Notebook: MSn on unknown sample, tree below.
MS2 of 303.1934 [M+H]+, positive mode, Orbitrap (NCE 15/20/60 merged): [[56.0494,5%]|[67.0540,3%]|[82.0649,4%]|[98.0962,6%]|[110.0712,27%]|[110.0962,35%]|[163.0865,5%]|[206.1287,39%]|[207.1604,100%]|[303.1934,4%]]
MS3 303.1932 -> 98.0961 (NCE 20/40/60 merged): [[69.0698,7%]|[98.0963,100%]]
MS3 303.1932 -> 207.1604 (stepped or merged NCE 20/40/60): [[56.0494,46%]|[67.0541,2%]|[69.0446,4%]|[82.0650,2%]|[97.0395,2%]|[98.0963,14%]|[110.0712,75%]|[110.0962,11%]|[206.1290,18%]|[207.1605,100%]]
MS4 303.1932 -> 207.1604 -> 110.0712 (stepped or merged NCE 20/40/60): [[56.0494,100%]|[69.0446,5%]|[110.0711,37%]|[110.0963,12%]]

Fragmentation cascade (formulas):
C15H23N6O+ -(C9H11N5O)-> C6H12N+
C15H23N6O+ -(C4H4N2O)-> C11H19N4+ -(C6H11N)-> C5H8N3+
Q: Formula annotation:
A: C15H22N6O
Q: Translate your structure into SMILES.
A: Cc1nnc(CN2CCC(COc3ncccn3)CC2)n1C
